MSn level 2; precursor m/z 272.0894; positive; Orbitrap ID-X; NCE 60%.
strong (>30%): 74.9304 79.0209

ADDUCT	[M+Na]+
FORMULA	C13H15NO4
